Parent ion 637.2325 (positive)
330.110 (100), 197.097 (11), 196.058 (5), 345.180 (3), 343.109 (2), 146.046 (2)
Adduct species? [2M+Na]+. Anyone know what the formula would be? C19H17NO3. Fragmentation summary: 330.110 C19H17NNaO3+; 197.097 C14H13O+. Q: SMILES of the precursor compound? COc1ccc(C(NC(=O)c2ccco2)c2ccccc2)cc1. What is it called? N-[(4-methoxyphenyl)(phenyl)methyl]furan-2-carboxamide. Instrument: Bruker timsTOF Pro 2. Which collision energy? 20/40/60 eV combined. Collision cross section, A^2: 257.6.
